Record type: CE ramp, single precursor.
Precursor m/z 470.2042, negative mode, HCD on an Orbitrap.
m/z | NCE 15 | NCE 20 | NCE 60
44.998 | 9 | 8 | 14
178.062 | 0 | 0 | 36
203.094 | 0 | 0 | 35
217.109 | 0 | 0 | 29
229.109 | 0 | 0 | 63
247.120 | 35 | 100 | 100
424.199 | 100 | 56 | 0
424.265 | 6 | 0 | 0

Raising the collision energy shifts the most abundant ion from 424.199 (C22H26N5O4-) to 247.120 (C12H15N4O2-).
{"adduct": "[M+HCOO]-", "fragments": "424.199 C22H26N5O4-, 247.120 C12H15N4O2-, 229.109 C12H13N4O-, 217.109 C11H13N4O-, 203.094 C10H11N4O-", "formula": "C22H27N5O4", "smiles": "CCOc1ccc(NC(=O)Cn2c(N3CCOCC3)nc3cc(C)n(C)c3c2=O)cc1", "name": "2-[5,6-DIMETHYL-2-(MORPHOLIN-4-YL)-4-OXO-3H,4H,5H-PYRROLO[3,2-D]PYRIMIDIN-3-YL]-N-(4-ETHOXYPHENYL)ACETAMIDE"}
